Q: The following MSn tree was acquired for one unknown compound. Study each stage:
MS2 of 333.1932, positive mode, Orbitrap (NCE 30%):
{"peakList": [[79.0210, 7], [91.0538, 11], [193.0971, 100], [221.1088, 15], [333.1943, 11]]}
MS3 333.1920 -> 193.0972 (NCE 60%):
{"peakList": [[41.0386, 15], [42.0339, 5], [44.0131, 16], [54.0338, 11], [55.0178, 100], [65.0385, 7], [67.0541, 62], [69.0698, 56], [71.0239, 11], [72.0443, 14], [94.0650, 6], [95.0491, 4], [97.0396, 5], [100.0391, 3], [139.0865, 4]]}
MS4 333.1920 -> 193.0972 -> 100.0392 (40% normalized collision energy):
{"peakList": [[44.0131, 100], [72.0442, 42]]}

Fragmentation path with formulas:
C17H25N4O3+ -(C7H12N2O)-> C10H13N2O2+
{"adduct": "[M+H]+", "formula": "C17H24N4O3", "smiles": "O=C1CC2(CCN(C(=O)CCc3nnc(C4CCCC4)o3)C2)CN1"}
